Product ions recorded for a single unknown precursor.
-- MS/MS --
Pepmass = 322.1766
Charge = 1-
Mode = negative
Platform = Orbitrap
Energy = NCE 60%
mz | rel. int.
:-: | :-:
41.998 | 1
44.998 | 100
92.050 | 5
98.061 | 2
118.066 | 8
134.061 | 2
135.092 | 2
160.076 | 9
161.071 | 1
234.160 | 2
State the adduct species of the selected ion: [M+HCOO]-. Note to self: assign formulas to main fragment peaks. 160.076 C10H10NO-; 118.066 C8H8N-; 92.050 C6H6N-. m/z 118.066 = C8H8N-. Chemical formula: C15H23N3O2. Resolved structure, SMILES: C(C)(=O)Nc1cccc(C(C)NC(=O)CCCNC)c1.
